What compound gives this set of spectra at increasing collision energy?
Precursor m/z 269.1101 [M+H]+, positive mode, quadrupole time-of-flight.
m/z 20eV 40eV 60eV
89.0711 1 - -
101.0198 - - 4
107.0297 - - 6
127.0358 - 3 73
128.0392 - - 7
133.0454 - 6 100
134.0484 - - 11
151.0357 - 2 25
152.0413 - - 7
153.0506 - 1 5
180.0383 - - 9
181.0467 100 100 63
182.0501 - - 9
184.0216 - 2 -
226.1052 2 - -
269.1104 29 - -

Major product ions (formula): 181.0467 C10H7F2O+; 151.0357 C9H5F2+; 127.0358 C7H5F2+. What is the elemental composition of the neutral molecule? C13H14F2N2O2. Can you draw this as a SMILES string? CCN1C(=O)NC2CC1(C)Oc1c(F)cc(F)cc12.
